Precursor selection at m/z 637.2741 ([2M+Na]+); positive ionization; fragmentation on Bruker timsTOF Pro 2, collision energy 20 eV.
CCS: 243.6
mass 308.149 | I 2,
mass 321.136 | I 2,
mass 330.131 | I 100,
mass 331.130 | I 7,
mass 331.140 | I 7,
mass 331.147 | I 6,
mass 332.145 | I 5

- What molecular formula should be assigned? C16H21NO5
